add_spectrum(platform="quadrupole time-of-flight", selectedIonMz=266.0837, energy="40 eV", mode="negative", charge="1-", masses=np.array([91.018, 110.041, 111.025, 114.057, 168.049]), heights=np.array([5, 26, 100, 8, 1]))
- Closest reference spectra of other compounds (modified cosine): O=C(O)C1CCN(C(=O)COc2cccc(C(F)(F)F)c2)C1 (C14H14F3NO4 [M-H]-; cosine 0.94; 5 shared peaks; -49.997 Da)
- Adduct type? [M-H]-
- Calculate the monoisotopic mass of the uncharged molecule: 267.0907
- Determine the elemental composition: C13H14FNO4
- Fragment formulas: 114.057 C5H8NO2-; 111.025 C6H4FO-; 91.018 C6H3O-
- Proposed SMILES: O=C(O)C1CCN(C(=O)COc2cccc(F)c2)C1
